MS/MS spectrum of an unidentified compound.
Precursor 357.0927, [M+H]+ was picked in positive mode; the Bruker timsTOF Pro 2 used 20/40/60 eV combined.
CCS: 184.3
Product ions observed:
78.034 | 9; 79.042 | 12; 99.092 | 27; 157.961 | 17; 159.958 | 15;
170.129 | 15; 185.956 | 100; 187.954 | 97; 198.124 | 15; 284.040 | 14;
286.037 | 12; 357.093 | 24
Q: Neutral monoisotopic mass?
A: 356.0848
Q: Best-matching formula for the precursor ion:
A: C14H22BrN4O2+
Q: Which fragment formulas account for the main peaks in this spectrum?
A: 198.124 C9H16N3O2+, 185.956 C6H5BrNO+, 170.129 C8H16N3O+, 157.961 C5H5BrN+, 99.092 C5H11N2+
Q: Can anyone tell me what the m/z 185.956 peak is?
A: C6H5BrNO+
Q: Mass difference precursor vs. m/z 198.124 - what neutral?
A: C5H6BrN
Q: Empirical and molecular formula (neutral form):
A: C14H21BrN4O2
Q: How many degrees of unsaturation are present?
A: 6
Q: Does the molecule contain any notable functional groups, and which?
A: amide, tertiary amine, piperazine, aryl bromide
Q: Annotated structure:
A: CCNC(=O)CN1CCN(C(=O)c2cc(Br)cn2C)CC1
